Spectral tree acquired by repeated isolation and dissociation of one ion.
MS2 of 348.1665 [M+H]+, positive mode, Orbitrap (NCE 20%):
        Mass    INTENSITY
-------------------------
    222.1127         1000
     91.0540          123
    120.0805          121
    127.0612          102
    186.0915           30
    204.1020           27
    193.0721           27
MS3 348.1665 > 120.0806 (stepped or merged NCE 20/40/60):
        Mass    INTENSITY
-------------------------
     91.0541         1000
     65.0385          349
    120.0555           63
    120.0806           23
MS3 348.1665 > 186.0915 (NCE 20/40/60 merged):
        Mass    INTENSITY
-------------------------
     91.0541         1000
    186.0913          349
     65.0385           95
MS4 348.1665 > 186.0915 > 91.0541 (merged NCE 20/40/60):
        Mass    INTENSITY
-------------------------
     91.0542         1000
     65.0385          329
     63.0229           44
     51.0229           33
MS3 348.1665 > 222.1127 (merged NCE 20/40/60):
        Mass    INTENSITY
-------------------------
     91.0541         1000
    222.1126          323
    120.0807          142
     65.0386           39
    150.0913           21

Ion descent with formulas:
C16H22N5O4+ -(C8H12N4O4)-> C8H10N+
C16H22N5O4+ -(C4H10N4O3)-> C12H12NO+ -(C5H5NO)-> C7H7+
C16H22N5O4+ -(C4H6N4O)-> C12H16NO3+
Q: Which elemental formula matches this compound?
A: C16H21N5O4
Q: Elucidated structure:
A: n1(C2OC(CNCc3ccccc3)C(O)C2O)cnc(C(N)=O)c1N
